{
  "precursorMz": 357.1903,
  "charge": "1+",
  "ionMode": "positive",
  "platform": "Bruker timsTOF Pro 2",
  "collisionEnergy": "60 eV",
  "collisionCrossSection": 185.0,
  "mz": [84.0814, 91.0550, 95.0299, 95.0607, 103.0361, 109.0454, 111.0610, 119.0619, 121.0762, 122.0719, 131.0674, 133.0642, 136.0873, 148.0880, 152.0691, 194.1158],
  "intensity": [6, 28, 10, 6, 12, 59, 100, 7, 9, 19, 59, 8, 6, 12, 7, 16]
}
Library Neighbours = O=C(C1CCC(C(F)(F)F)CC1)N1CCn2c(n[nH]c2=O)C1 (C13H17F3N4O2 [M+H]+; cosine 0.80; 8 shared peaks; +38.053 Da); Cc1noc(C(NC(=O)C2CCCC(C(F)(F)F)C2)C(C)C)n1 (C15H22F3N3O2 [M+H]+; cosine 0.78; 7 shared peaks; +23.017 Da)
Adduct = [M+H]+
Candidate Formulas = C17H23F3N4O (+1.8 ppm), C17H31F3S2 (+3.1 ppm), C16H27F3O5 (+5.5 ppm), C16H33FO3S2 (-7.0 ppm); 51 CHNOPSFCl formulas within 10 ppm
Formula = C17H23F3N4O
Groups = tertiary amine, pyrazole, trifluoromethyl
Smiles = Cc1c(-c2cc(CN(C)C3CCCCC3C(F)(F)F)on2)cnn1C
